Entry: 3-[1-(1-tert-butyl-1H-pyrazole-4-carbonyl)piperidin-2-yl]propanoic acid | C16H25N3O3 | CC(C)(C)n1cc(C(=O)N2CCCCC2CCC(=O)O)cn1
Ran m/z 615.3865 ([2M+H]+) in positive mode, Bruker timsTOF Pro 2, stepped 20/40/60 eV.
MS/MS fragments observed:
95.0245 : 7, 140.1076 : 10, 151.0871 : 15, 308.1972 : 100
CCS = 242.6
